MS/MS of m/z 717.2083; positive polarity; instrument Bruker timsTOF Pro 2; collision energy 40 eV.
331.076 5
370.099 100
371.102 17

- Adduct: [2M+Na]+
- Calculate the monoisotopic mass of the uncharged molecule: 347.1092
- Give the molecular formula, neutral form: C20H17N3OS
- Total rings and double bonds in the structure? 14
